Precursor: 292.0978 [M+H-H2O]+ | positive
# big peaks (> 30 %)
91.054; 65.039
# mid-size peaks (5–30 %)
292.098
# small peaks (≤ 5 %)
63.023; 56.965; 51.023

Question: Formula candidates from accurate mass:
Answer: C13H18F3NO2S (+0.2 ppm), C11H15N7O2S (+1.0 ppm), C18H15NO4 (+3.2 ppm), C10H19F4NO3S (-3.5 ppm), C9H20N5O3PS (-4.4 ppm); 23 CHNOPSFCl formulas within 5 ppm
Question: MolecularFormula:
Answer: C18H15NO4
Question: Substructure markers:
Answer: 91.054 = benzyl/tropylium
Question: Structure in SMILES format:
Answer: c1ccc(CN(C)c2ccc3cc(C(=O)O)c(=O)oc3c2)cc1
Question: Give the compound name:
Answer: 7ACC2
Question: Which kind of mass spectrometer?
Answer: Orbitrap ID-X, MSn scans merged into one pseudo-MS2
Question: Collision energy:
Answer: merged NCE 20/40/45/60
